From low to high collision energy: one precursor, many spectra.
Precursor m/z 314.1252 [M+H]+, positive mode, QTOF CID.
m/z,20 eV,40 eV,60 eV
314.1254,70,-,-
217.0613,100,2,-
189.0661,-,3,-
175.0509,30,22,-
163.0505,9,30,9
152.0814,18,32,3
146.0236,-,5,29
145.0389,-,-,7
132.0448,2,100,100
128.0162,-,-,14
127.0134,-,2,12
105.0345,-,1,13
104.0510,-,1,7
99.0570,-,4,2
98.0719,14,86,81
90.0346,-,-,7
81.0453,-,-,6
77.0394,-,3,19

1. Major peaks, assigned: 217.0613 C11H9N2O3+, 175.0509 C9H7N2O2+, 163.0505 C8H7N2O2+, 152.0814 C7H10N3O+, 146.0236 C8H4NO2+, 98.0719 C4H8N3+, 77.0394 C6H5+
2. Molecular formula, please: C15H15N5O3
3. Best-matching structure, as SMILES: Cn1nccc1NC(=O)CCn1c(=O)[nH]c(=O)c2ccccc21
